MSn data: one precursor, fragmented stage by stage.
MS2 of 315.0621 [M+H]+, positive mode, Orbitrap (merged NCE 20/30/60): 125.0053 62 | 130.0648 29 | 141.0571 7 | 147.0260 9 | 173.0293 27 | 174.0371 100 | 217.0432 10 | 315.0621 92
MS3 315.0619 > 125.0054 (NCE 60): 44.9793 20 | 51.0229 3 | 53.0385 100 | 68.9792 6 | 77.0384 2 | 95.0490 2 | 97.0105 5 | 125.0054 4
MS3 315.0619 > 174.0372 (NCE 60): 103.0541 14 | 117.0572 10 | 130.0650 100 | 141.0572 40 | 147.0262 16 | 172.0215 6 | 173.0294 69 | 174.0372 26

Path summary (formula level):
C16H15N2OS2+ -(C10H10N2S)-> C6H5OS+
C16H15N2OS2+ -(C6H7NOS)-> C10H8NS+
FORMULA	C16H14N2OS2
SMILES	s1c(C)ccc1C(=O)NCc1cccnc1-c1ccsc1
